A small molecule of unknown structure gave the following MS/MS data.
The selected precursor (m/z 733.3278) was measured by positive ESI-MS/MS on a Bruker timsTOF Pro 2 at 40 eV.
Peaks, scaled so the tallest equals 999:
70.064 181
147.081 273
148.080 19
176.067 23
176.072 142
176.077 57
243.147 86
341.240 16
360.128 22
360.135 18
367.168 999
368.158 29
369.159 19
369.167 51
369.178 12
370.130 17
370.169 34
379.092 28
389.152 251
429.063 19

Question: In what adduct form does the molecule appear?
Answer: [2M+H]+
Question: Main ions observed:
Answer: 367.168 C18H27N2O4S+; 176.072 C10H10NO2+; 147.081 C10H11O+; 70.064 C4H8N+
Question: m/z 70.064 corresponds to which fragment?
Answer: C4H8N+
Question: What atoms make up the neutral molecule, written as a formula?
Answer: C18H26N2O4S
Question: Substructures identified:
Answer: amide; sulfonamide; benzene ring; pyrrolidine
Question: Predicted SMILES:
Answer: CCCS(=O)(=O)N1CCCC1C(=O)NCCc1ccc2c(c1)CCO2
